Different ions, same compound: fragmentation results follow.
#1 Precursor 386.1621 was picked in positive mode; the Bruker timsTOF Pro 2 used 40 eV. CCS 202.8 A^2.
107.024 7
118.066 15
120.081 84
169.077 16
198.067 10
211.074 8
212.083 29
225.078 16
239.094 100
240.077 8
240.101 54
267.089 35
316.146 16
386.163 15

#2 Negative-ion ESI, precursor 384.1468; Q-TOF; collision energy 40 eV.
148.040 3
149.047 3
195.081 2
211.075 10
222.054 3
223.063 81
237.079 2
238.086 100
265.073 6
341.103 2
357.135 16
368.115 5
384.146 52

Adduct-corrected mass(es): 385.1548 from 386.1621 as [M+H]+; 385.1541 from 384.1468 as [M-H]-.
{"formula": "C22H19N5O2", "fragments": "from the [M-H]- precursor, 368.115 C21H14N5O2-; 357.135 C21H17N4O2-; 265.073 C14H9N4O2-; 223.063 C12H7N4O-", "smiles": "Cc1noc2ncnc(Nc3ccc(CC(=O)N4CCc5ccccc54)cc3)c12"}
